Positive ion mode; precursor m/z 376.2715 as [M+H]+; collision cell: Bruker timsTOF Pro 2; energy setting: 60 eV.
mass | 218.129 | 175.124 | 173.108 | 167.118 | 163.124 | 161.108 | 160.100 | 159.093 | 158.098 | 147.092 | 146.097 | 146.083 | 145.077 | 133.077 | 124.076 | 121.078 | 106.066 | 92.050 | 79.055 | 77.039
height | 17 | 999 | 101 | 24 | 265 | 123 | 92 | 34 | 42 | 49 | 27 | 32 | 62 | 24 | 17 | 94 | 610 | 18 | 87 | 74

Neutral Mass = 375.2634
Precursor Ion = C20H34N5O2+
Formula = C20H33N5O2
Smiles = Cc1ccc(CNC(=O)N2CCN(CCO)C(C)(C)C2)c(N2CCCC2)n1
